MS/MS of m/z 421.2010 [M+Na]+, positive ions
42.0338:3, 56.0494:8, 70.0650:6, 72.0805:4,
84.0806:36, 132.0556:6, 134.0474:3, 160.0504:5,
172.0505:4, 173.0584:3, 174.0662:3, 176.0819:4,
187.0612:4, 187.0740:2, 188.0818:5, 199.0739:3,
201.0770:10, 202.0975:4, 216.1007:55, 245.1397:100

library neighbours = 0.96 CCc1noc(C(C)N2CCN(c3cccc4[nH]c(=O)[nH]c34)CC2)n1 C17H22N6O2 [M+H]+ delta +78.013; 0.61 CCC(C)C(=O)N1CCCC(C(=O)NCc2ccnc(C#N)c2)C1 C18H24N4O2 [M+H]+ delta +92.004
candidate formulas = C22H27FN4O2 (-0.1 ppm), C17H36ClN2O4P (+4.2 ppm), C12H28F2N10OS (-4.7 ppm); 35 CHNOPSFCl formulas within 5 ppm
formula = C22H27FN4O2
precursor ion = C22H27FN4NaO2+
diagnostic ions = 84.0806 = tetrahydropyridinium (piperidine type); 70.0650 = pyrrolinium (proline/pyrrolidine immonium)
smiles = CN(C(=O)c1cc2cccnc2cc1F)C1CCN(CC(=O)N2CCCC2)CC1
name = 7-fluoro-N-methyl-N-{1-[2-oxo-2-(pyrrolidin-1-yl)ethyl]piperidin-4-yl}quinoline-6-carboxamide
instrument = Orbitrap ID-X, MSn scans merged into one pseudo-MS2
collision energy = NCE 20/40/45/60 merged
